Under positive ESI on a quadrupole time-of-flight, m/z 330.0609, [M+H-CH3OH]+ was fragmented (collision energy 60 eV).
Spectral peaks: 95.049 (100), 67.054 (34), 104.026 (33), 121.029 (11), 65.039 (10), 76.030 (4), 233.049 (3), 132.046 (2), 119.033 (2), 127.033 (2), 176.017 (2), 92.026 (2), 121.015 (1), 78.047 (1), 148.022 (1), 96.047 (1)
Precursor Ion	C14H14F2NO4S+
Fragments	104.026 C7H4O+, 95.049 C6H7O+, 67.054 C5H7+
Formula	C15H17F2NO5S
Rdbe	7
Smiles	COC(=O)C1CCCC1NC(=O)c1ccc(S(=O)(=O)C(F)F)cc1
